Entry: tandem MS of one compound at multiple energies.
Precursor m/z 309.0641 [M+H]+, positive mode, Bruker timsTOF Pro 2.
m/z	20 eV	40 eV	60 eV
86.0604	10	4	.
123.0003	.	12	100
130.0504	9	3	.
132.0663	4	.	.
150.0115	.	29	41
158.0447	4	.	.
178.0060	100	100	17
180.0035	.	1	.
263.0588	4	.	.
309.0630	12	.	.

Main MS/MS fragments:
178.0060 C9H5ClNO+, 150.0115 C8H5ClN+
Give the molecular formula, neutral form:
C14H13ClN2O4
Canonical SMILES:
O=C(O)C1CN(C(=O)c2cc3cc(Cl)ccc3[nH]2)CCO1
